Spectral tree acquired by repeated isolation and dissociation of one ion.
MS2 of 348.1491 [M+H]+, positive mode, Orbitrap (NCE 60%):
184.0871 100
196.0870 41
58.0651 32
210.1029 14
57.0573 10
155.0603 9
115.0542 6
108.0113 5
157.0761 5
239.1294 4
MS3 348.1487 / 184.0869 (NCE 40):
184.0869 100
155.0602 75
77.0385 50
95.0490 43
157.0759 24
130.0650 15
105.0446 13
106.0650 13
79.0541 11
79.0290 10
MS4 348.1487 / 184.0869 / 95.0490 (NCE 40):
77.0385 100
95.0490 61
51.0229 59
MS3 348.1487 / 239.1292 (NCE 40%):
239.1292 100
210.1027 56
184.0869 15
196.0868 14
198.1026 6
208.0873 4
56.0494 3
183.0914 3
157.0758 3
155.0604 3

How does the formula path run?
C16H22N5O2S+, minus C5H12N2O2S gives C11H10N3+
C16H22N5O2S+, minus C2H7NO2S gives C14H15N4+
Question: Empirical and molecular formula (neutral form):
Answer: C16H21N5O2S
Question: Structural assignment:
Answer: CN(C)S(=O)(=O)N(C)C1CN(c2ccc(-c3ccccc3)nn2)C1
